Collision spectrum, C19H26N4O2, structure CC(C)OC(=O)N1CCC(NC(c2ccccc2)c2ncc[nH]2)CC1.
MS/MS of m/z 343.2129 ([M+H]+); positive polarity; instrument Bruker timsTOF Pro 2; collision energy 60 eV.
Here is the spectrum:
s > 30 %: 130.0656 [C9H8N+], 156.0687 [C10H8N2+], 157.0766 [C10H9N2+] | m 5–30 %: 84.0806 [C5H10N+], 91.0544 [C7H7+], 103.0543 [C8H7+], 116.0496 [C8H6N+] | w ≤ 5 %: 77.0389 [C6H5+], 106.0650 [C7H8N+], 155.0611 [C10H7N2+]
Ion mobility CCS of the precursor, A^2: 182.2
